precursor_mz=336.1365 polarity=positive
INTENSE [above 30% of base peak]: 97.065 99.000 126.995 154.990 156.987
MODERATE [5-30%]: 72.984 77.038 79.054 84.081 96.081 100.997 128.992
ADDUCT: [M+H-CH3OH]+
FORMULA: C19H26ClNO4
PRECURSOR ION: C18H23ClNO3+
FRAGMENTS: 154.990 C7H4ClO2+; 126.995 C6H4ClO+; 99.000 C5H4Cl+; 97.065 C6H9O+; 96.081 C6H10N+
DIAGNOSTIC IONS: 77.038 = phenyl
SMILES: COC1(CNC(=O)c2cc(Cl)ccc2OC2CCCC2)CCOCC1
INSTRUMENT: Bruker timsTOF Pro 2
COLLISION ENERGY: 60 eV
CCS: 181.9
